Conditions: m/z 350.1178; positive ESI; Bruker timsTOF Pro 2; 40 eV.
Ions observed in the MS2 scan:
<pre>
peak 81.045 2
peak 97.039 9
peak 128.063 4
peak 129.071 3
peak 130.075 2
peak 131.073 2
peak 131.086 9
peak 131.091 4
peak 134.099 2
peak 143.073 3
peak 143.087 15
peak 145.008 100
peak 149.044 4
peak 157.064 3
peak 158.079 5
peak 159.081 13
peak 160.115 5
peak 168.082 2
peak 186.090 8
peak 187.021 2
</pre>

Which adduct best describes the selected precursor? [M+H]+. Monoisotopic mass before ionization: 349.1096. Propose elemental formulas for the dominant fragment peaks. 159.081 C11H11O+; 145.008 C4H5N2O2S+; 143.087 C11H11+; 131.086 C10H11+; 129.071 C10H9+; 128.063 C10H8+. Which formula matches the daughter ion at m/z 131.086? C10H11+. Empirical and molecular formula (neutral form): C16H19N3O4S. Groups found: carboxylic acid; sulfonamide; benzene ring; pyrrolidine; pyrazole. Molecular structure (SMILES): Cc1cccc(C2CN(S(=O)(=O)c3cnn(C)c3)CC2C(=O)O)c1.
